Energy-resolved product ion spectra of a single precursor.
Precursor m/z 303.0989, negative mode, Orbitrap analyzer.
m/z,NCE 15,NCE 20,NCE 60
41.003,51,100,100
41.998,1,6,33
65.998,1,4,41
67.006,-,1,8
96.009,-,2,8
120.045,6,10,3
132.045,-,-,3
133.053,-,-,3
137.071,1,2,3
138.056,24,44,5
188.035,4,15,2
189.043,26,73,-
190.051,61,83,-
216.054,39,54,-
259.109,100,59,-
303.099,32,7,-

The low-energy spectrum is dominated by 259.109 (C14H15N2O3-), the high-energy spectrum by 41.003 (C2HO-).
1. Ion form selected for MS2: [M-H]-
2. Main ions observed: 259.109 C14H15N2O3-, 216.054 C11H8N2O3-, 190.051 C10H8NO3-, 189.043 C10H7NO3-, 188.035 C10H6NO3-, 138.056 C7H8NO2-, 65.998 C3NO-, 41.998 CNO-
3. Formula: C15H16N2O5
4. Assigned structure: CC(C)c1cc(C(=O)N2CCc3occc3C2C(=O)O)on1
